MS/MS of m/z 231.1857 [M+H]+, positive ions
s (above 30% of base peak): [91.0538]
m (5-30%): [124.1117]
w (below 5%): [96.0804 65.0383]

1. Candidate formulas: C15H22N2 (+0.5 ppm), C12H23FN2O (-4.4 ppm)
2. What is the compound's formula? C15H22N2
3. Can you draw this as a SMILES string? c1ccc(CN2CCCCC23CCNC3)cc1
4. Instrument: Orbitrap ID-X
5. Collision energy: NCE 60%
